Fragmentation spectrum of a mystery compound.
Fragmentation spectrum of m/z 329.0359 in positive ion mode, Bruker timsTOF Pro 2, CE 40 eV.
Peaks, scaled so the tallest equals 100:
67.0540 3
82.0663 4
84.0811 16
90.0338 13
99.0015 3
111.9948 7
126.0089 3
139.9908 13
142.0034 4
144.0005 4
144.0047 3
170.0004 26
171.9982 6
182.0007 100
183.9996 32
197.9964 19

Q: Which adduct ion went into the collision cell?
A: [M+H-H2O]+
Q: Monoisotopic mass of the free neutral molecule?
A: 346.0390
Q: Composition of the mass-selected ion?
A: C13H14ClN2O4S+
Q: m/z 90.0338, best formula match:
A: C6H4N+
Q: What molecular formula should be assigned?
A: C13H15ClN2O5S
Q: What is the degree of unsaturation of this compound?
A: 7
Q: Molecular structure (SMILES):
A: S(=O)(=O)(c1cc2c(cc1Cl)NC(=O)CO2)N1CCC1(C)CO
